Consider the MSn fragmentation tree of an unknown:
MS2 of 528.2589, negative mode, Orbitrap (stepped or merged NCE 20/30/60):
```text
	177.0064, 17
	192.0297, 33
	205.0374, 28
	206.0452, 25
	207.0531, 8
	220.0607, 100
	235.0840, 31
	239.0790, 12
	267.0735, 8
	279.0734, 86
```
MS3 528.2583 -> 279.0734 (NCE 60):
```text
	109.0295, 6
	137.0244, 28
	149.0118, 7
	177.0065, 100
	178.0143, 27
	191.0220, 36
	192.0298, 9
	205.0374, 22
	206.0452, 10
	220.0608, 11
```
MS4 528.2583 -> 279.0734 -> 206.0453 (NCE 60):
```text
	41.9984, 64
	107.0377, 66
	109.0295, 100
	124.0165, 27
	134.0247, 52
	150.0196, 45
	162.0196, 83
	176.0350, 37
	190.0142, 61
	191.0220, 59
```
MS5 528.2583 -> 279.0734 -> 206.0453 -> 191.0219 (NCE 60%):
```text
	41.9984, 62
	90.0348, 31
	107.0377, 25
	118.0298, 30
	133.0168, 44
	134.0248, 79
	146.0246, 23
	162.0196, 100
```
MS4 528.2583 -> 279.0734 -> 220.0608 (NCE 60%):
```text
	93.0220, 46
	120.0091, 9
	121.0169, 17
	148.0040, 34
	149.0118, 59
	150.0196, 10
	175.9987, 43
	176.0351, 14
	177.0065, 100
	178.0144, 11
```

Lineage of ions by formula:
C29H38NO8- -(C16H25O2)-> C13H13NO6- -(C3H5O2)-> C10H8NO4- -(CH3)-> C9H5NO4-
C29H38NO8- -(C16H25O2)-> C13H13NO6- -(C2H3O2)-> C11H10NO4-
Name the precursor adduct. [M-H]-
Based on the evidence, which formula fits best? C29H39NO8
Class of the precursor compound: Carboxylic acids and derivatives / Amino acids, peptides, and analogues
Top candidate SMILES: COc1cc2c(c(O)c1OCC=C(C)CCC=C(C)CCC=C(C)C)CN(C(CCC(=O)O)C(=O)O)C2=O
